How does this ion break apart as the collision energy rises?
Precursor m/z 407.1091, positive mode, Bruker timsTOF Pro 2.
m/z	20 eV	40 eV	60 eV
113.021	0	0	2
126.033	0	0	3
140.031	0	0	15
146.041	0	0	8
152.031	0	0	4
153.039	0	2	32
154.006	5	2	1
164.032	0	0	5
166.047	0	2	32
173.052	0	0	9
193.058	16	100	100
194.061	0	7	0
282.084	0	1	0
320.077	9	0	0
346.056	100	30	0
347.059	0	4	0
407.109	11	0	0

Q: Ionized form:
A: [M+H]+
Q: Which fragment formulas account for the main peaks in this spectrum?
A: 346.056 C17H11ClF2N3O+
Q: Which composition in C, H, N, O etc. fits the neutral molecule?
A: C19H17ClF2N4O2
Q: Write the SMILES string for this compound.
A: O=C(NCCO)c1ccc(NCc2ccn(-c3ccc(F)cc3F)n2)cc1Cl
